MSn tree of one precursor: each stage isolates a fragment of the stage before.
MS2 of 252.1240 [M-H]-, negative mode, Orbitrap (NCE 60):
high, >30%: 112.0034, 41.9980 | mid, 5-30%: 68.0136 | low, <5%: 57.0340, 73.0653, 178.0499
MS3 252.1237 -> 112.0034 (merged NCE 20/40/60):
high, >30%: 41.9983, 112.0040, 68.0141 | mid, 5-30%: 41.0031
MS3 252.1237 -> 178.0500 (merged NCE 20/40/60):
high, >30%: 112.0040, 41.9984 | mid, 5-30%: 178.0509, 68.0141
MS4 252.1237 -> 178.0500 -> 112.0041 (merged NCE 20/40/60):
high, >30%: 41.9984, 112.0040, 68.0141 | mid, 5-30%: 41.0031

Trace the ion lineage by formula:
C13H18NO4- -(C9H16O)-> C4H2NO3-
C13H18NO4- -(C4H10O)-> C9H8NO3- -(C5H6)-> C4H2NO3-
Formula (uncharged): C13H19NO4
Structural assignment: C1(C(=O)O)C2C=CC(C2)C1NC(=O)OC(C)(C)C
